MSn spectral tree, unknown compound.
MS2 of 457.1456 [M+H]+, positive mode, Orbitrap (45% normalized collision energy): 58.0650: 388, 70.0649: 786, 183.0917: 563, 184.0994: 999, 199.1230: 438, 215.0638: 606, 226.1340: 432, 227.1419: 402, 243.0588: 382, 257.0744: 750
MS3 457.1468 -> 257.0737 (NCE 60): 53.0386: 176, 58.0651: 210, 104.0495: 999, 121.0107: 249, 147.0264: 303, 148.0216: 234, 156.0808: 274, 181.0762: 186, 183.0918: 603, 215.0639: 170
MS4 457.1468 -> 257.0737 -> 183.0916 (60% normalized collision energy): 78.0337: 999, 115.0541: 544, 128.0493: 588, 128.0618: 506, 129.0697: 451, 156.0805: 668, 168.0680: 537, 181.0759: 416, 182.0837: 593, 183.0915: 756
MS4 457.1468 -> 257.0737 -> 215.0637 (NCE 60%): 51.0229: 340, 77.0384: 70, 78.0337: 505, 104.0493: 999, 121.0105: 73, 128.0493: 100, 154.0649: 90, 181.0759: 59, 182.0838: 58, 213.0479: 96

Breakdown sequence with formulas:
C23H26ClN4O2S+ -(C9H13ClN2O)-> C14H13N2OS+ -(C2H2OS)-> C12H11N2+
C23H26ClN4O2S+ -(C9H13ClN2O)-> C14H13N2OS+ -(C2H2O)-> C12H11N2S+
formula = C23H25ClN4O2S
smiles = COc1ccc(NC(=O)CSC2=NC3(CCN(C)CC3)N=C2c2ccccc2)cc1Cl
